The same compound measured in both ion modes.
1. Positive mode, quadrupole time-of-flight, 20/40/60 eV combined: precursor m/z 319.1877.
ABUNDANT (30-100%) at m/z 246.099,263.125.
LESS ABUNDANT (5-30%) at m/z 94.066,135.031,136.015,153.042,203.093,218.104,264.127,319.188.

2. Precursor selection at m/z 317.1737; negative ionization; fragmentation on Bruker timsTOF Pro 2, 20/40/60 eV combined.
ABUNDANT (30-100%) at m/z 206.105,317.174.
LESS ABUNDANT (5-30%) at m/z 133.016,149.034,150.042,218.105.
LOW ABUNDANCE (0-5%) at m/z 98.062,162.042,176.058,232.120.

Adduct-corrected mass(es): 318.1804 from 319.1877 as [M+H]+, 318.1810 from 317.1737 as [M-H]-.
Formula: C15H22N6O2
Fragments: from the [M+H]+ precursor, 263.125 C11H15N6O2+, 246.099 C11H12N5O2+, 218.104 C10H12N5O+, 135.031 C5H3N4O+, 94.066 C6H8N+
Smiles: CC(C)(C)n1ncc2c(=O)[nH]c(N3CCCC(C(N)=O)C3)nc21
